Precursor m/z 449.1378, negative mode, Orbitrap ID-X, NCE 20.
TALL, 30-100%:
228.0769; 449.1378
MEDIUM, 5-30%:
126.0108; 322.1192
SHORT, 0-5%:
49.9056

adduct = [M-H]-
formula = C24H23ClN4O3
name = N-(3-CHLOROPHENYL)-1-(3-CYANO-6,7-DIMETHOXYQUINOLIN-4-YL)PIPERIDINE-4-CARBOXAMIDE
smiles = C(#N)c1cnc2cc(OC)c(OC)cc2c1N1CCC(C(=O)Nc2cccc(Cl)c2)CC1
